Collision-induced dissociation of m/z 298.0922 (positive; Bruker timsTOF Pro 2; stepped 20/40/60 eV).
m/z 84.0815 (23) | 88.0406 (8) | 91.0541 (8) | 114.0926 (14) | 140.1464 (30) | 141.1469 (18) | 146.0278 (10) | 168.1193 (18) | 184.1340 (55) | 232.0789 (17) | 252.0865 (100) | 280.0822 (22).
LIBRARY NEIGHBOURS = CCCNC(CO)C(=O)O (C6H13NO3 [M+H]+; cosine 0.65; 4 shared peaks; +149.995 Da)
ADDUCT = [M+H]+
CANDIDATE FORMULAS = C11H17F2NO4S (+1.0 ppm), C7H16FN7OS2 (+2.5 ppm), C8H16ClN5O5 (+3.1 ppm), C12H10F3N5O (+4.0 ppm), C15H9F2N5 (+7.8 ppm); 37 CHNOPSFCl formulas within 10 ppm
FORMULA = C11H17F2NO4S
SMILES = O=C(O)C1CCCN(S(=O)(=O)CC2CC(F)(F)C2)C1
